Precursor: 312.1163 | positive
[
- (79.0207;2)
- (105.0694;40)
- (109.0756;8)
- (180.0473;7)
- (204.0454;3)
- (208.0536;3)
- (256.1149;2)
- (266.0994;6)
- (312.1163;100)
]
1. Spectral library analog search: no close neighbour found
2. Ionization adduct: [M+H]+
3. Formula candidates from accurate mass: C17H17N3OS (-0.7 ppm), C12H20F2NO4P (-2.5 ppm), C11H20Cl2FN5 (+3.4 ppm); 19 CHNOPSFCl formulas within 5 ppm
4. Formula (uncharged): C17H17N3OS
5. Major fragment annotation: 208.0536 C9H10N3OS+; 105.0694 C8H9+
6. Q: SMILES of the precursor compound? O=c1c2c3c(sc2nnn1CCc1ccccc1)CCCC3
7. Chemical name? 3-(2-phenylethyl)-5,6,7,8-tetrahydro[1]benzothieno[2,3-d][1,2,3]triazin-4(3H)-one
8. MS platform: Orbitrap ID-X
9. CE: 20% (normalized)
